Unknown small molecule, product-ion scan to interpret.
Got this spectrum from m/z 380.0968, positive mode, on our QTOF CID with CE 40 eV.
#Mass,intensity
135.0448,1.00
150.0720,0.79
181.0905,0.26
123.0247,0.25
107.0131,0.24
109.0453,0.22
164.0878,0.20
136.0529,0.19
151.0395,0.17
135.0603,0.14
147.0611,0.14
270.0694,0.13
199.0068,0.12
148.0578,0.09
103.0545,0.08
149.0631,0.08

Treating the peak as [M+H]+ leaves a neutral of 380.0968 - 1.0073 = 379.0895 Da.
Candidate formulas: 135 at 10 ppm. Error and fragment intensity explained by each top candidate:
C11H18FN7O3S2 -0.4 ppm, 100%
C16H12F3N5O3 +0.8 ppm, 100%
C18H18FNO5S +1.5 ppm, 100%
C13H13F4N5O4 -2.2 ppm, 100%
Coverage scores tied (C18H18FNO5S, C16H12F3N5O3); formula set to C18H18FNO5S (+1.5 ppm, RDBE 10).
Candidate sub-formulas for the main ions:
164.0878 C10H11FN+, loss of C8H8O5S
150.0720 C9H9FN+, loss of C9H10O5S
147.0611 C10H8F+, loss of C8H11NO5S
135.0603 C9H8F+, loss of C9H11NO5S
123.0247 C7H4FO+, loss of C11H15NO4S
109.0453 C7H6F+, loss of C11H13NO5S; fluorobenzyl
107.0131 C6H3O2+, loss of C12H16FNO3S
It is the C18H18FNO5S compound drawn as O=S(=O)(c1ccc2c(c1)OCCO2)N1CCOC(c2ccc(F)cc2)C1.
